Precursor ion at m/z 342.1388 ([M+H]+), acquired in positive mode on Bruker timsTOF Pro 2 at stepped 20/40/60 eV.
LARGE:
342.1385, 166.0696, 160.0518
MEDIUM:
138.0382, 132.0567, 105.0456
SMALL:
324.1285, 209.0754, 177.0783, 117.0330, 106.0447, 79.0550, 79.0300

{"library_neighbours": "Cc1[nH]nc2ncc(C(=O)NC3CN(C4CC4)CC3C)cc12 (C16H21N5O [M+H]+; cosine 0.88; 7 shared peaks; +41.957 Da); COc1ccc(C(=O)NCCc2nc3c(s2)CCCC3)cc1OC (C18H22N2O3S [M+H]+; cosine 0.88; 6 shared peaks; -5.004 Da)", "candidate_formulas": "C12H22F2N3O4P (-0.2 ppm), C17H19N5OS (+1.4 ppm), C14H29ClNO2PS (-8.8 ppm); 55 CHNOPSFCl formulas within 10 ppm", "formula": "C17H19N5OS", "fragments": "166.0696 C9H12NS+, 160.0518 C8H6N3O+, 132.0567 C7H6N3+", "smiles": "Cc1nn2cccnc2c1C(=O)NCCc1nc2c(s1)CCCC2"}
